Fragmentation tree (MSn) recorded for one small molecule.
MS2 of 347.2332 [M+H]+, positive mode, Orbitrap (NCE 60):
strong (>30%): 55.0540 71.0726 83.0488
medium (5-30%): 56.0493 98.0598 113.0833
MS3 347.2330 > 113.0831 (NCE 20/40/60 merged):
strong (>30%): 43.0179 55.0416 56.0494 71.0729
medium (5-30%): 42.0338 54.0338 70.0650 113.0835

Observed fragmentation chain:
C20H31N2O3+ -(C14H20NO2)-> C6H11NO+
{"formula": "C20H30N2O3", "smiles": "CCN1CCN(C(=O)COc2cccc(C(C)C)c2)CC12CCOC2"}
